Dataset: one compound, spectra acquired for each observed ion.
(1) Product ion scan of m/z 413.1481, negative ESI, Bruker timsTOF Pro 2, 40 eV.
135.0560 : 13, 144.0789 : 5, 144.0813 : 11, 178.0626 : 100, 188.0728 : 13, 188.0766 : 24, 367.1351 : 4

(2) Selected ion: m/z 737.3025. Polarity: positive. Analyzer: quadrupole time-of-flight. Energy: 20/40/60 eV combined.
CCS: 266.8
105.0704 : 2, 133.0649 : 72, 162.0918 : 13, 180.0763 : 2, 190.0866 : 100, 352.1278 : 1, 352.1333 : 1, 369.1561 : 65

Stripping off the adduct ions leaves 368.1499 from 413.1481 as [M+HCOO]-; 368.1476 from 737.3025 as [2M+H]+.
Formula	C19H20N4O4
Fragments	from the [2M+H]+ precursor, 369.1561 C19H21N4O4+, 190.0866 C11H12NO2+, 162.0918 C10H12NO+, 133.0649 C9H9O+
Smiles	Cc1cc(C)cc(C(=O)NCC(=O)Nc2cc(C(N)=O)cc(C(N)=O)c2)c1
